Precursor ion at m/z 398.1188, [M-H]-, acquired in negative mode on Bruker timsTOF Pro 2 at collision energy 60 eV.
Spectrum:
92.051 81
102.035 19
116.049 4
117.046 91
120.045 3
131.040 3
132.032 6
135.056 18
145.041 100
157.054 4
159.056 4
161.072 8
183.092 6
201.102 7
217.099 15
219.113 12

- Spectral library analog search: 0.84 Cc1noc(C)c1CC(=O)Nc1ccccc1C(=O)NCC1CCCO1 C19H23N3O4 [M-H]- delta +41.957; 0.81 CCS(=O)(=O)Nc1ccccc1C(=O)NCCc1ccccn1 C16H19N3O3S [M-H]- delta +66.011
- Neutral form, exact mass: 399.1253
- Best-fit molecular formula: C20H21N3O4S
- Top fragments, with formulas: 145.041 C8H5N2O-; 135.056 C7H7N2O-; 117.046 C7H5N2-; 102.035 C7H4N-; 92.051 C6H6N-
- Annotated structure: N#Cc1ccccc1CS(=O)(=O)Nc1ccccc1C(=O)NCC1CCCO1
